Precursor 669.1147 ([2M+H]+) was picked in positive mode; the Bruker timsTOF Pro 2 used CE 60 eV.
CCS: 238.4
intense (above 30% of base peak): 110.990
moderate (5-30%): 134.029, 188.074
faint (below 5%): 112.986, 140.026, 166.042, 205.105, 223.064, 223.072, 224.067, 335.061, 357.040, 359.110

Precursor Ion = C32H31Cl2N4O4S2+
Formula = C16H15ClN2O2S
Smiles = CN(C(=O)c1ccsc1)C1CCN(c2ccccc2Cl)C1=O
